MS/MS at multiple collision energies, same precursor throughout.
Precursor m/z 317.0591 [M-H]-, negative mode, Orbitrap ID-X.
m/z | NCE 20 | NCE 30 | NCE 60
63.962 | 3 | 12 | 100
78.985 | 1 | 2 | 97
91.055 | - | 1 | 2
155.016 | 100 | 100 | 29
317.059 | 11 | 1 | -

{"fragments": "78.985 CH3O2S-; 63.962 O2S-", "formula": "C15H14N2O4S", "smiles": "Cc1oc(NC(=O)CS(=O)(=O)c2ccccc2)c(C#N)c1C", "name": "N-(3-cyano-4,5-dimethyl-2-furyl)-2-(phenylsulfonyl)acetamide"}
